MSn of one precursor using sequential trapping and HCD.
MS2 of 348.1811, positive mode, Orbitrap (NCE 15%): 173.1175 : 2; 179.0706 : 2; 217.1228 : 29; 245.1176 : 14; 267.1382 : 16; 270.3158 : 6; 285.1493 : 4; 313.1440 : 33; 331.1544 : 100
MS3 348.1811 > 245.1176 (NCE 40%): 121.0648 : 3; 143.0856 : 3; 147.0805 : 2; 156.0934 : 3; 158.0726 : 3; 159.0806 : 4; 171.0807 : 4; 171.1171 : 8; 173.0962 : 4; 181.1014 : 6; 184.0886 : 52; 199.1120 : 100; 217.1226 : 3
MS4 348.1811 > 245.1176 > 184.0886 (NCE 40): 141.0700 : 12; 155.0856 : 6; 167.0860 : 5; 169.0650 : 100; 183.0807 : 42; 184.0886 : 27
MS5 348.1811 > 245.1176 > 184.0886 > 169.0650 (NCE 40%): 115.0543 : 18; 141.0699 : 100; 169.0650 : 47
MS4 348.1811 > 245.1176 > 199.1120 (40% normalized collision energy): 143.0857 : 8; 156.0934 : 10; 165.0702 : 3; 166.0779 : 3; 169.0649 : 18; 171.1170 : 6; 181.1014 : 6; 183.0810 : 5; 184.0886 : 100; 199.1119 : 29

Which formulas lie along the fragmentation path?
C19H26NO5+ -(C4H9NO2)-> C15H17O3+ -(C2H5O2)-> C13H12O+ -(CH3)-> C12H9O+
C19H26NO5+ -(C4H9NO2)-> C15H17O3+ -(CH2O2)-> C14H15O+
So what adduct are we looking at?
[M+NH4]+
Neutral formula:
C19H22O5
What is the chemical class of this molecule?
Prenol lipids / Terpene lactones
Structure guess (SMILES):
CC1=CC(=O)CC2C1(O)CCC(C)C21CC(c2ccoc2)OC1=O
Name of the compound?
5'-(furan-3-yl)-4a-hydroxy-4,7-dimethylspiro[5,6,7,8a-tetrahydro-1H-naphthalene-8,3'-oxolane]-2,2'-dione
Organism(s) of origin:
Croton schiedeanus
